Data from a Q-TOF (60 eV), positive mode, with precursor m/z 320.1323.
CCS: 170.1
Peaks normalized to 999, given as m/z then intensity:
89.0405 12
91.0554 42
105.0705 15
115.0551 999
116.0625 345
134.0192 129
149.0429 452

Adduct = [M+H]+
Formula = C17H21NO3S
Smiles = CC(CN(C(=O)C1SCCc2ccccc21)C1CC1)C(=O)O
Name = 3-[N-cyclopropyl-1-(3,4-dihydro-1H-2-benzothiopyran-1-yl)formamido]-2-methylpropanoic acid
